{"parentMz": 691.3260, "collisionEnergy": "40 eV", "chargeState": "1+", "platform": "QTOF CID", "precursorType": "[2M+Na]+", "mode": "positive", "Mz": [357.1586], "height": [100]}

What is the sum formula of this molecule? C21H22N2O2
What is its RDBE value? 12
